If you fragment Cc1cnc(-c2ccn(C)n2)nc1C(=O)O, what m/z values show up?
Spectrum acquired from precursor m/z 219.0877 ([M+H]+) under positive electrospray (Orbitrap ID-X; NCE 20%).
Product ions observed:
219.0877:43%[C10H11N4O2+] 175.0978:100%[C9H11N4+] 173.0821:47%[C9H9N4+] 68.0492:11%
